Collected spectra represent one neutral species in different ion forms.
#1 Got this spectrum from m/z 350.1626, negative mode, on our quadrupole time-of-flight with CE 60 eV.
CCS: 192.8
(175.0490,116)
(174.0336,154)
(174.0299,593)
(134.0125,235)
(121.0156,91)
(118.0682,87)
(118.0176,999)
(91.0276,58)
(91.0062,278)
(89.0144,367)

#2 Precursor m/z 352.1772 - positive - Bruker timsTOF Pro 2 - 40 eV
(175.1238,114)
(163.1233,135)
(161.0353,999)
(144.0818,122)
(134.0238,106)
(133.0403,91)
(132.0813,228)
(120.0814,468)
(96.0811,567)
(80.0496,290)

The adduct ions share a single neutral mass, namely 351.1699 from 350.1626 as [M-H]-, 351.1699 from 352.1772 as [M+H]+.
Assigned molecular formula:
C19H21N5O2
Exercise: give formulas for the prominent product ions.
from the [M+H]+ precursor, 161.0353 C8H5N2O2+, 132.0813 C9H10N+, 120.0814 C8H10N+, 96.0811 C6H10N+, 80.0496 C5H6N+
In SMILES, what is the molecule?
Cc1noc2ncc(C(=O)NCC3CCN(C)C3c3cccnc3)cc12
